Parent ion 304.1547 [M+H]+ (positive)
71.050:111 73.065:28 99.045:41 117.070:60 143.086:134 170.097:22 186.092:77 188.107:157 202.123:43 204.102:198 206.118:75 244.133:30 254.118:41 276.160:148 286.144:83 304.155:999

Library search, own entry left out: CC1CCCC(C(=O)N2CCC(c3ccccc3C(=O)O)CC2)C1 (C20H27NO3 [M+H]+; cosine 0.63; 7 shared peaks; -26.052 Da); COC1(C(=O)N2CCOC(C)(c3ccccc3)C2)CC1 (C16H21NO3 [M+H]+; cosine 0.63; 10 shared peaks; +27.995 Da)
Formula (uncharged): C17H21NO4
Loss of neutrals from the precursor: CO (carbon monoxide) to 276.160
Proposed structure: COC1(C(=O)N2CCC(c3ccccc3C(=O)O)CC2)CC1
Which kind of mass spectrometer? Bruker timsTOF Pro 2
Energy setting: 20 eV
Collision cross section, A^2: 170.9
